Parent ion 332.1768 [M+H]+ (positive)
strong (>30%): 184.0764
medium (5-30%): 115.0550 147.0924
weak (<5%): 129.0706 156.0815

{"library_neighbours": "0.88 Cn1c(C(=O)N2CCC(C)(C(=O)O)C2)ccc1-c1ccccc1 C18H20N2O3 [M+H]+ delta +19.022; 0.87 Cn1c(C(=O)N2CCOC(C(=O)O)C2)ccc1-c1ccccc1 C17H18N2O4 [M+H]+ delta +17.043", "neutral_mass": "331.1685", "candidate_formulas": "C21H21N3O (+3.2 ppm), C18H25N3OS (-7.0 ppm), C14H18FN9 (+7.9 ppm); 34 CHNOPSFCl formulas within 10 ppm", "formula": "C21H21N3O", "fragments": "184.0764 C12H10NO+, 147.0924 C9H11N2+, 115.0550 C9H7+", "smiles": "Cn1c(C(=O)N2CCCC2c2ccncc2)ccc1-c1ccccc1", "name": "4-[1-(1-methyl-5-phenyl-1H-pyrrole-2-carbonyl)pyrrolidin-2-yl]pyridine", "instrument": "Bruker timsTOF Pro 2", "collision_energy": "40 eV", "ccs": "191.4"}
